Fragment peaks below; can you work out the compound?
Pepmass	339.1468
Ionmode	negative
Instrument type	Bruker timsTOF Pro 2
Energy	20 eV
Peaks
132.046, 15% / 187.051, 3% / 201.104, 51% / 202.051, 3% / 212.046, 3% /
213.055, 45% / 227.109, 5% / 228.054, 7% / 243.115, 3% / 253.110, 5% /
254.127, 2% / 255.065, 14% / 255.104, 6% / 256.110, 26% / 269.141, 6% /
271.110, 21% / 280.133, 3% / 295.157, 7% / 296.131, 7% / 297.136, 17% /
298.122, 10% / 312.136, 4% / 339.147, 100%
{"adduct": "[M-H]-", "precursor_ion": "C18H19N4O3-", "fragments": "298.122 C16H16N3O3-, 297.136 C16H17N4O2-, 295.157 C17H19N4O-, 269.141 C15H17N4O-, 201.104 C12H13N2O-", "formula": "C18H20N4O3", "smiles": "Cc1noc(C)c1NC(=O)c1cc(C2CC2)nc2onc(C(C)C)c12"}
